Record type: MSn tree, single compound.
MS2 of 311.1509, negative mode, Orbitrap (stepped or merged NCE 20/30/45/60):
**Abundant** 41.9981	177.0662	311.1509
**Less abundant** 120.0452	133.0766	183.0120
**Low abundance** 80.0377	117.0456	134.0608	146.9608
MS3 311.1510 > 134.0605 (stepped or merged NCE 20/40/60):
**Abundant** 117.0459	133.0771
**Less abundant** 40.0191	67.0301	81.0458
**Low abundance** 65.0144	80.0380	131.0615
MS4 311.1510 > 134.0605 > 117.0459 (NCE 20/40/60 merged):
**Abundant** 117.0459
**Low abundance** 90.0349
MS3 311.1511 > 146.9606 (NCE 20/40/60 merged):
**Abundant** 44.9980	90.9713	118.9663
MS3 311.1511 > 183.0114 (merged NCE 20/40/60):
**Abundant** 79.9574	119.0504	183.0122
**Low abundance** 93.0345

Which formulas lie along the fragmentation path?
C17H19N4O2- -(C9H11N3O)-> C8H8NO-
Which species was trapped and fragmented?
[M-H]-
Best-fit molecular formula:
C17H20N4O2
Structural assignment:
CNC(=O)c1cccc(C(=O)N2CCCCC2c2ccn[nH]2)c1
